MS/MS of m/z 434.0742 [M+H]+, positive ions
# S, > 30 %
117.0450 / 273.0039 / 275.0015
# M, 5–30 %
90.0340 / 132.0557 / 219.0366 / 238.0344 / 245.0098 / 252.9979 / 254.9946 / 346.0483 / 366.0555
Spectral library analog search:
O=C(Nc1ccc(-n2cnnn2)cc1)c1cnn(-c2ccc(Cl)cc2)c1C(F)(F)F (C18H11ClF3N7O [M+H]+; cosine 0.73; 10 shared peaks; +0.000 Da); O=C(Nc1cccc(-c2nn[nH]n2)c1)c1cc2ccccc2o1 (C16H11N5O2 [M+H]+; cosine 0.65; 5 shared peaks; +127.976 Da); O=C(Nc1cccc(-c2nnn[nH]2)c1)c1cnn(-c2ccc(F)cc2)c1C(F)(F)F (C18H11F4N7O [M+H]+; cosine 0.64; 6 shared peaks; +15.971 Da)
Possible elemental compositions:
C18H11ClF3N7O (+0.8 ppm), C10H17F6N5O3S2 (-1.8 ppm), C19H17FN3O4PS (+1.8 ppm), C18H17Cl2N7S (+6.0 ppm), C11H18F2N5O7PS (+8.5 ppm); 289 CHNOPSFCl formulas within 10 ppm
What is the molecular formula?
C18H11ClF3N7O
Deduced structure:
O=C(Nc1cccc(-n2cnnn2)c1)c1cnn(-c2ccc(Cl)cc2)c1C(F)(F)F
What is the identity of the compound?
1-(4-chlorophenyl)-N-[3-(1H-1,2,3,4-tetrazol-1-yl)phenyl]-5-(trifluoromethyl)-1H-pyrazole-4-carboxamide
MS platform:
Bruker timsTOF Pro 2
CE:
40 eV
CCS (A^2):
209.6
